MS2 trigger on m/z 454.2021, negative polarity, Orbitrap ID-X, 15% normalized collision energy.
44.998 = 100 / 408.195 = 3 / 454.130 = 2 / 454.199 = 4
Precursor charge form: [M+HCOO]-. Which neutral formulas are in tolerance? C18H25F2N7O2 (+0.3 ppm), C20H31N3O4S (+0.9 ppm), C19H33ClFNO5 (+1.9 ppm), C13H28FN9O3S (+4.7 ppm); 39 CHNOPSFCl formulas within 5 ppm. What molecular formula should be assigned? C20H31N3O4S. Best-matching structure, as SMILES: COc1ccc(CNC(=O)NCC2(N3CCOCC3)CCSCC2)cc1OC.
